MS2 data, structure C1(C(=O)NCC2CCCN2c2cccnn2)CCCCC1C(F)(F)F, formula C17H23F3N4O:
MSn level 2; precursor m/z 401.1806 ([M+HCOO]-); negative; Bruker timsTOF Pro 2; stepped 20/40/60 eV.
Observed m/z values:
- large (>30%): 295.1562 [C17H19N4O-] / 335.1681 [C17H21F2N4O-] / 355.1745 [C17H22F3N4O-]
- medium (5-30%): 94.0403 [C4H4N3-] / 134.0606 [C8H8NO-] / 267.1504 / 315.1621 [C17H20FN4O-]
- small (<5%): 401.1789
CCS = 202.5
